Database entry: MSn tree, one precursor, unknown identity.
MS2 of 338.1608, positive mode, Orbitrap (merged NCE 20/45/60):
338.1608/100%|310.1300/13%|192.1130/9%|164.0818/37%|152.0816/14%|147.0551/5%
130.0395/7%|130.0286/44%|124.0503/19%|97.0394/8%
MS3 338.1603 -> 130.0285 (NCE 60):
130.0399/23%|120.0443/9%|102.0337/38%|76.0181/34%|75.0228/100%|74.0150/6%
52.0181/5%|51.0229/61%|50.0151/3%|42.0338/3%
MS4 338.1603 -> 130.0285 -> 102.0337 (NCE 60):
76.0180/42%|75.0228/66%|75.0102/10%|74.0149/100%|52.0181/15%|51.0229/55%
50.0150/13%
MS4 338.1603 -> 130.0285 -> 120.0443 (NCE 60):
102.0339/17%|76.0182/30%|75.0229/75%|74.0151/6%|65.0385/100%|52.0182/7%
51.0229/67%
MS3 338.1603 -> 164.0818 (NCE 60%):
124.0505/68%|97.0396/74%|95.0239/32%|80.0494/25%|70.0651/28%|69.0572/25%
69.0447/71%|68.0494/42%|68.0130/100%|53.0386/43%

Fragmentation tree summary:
C18H20N5O2+ -(C10H16N4O)-> C8H4NO+ -(CO)-> C7H4N+
C18H20N5O2+ -(C10H10N2O)-> C8H10N3O+
{"adduct": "[M+H]+", "formula": "C18H19N5O2", "name": "4-CYANO-N-[1-(3-ETHOXYPYRAZIN-2-YL)PYRROLIDIN-3-YL]BENZAMIDE", "smiles": "CCOc1nccnc1N1CCC(NC(=O)c2ccc(C#N)cc2)C1"}
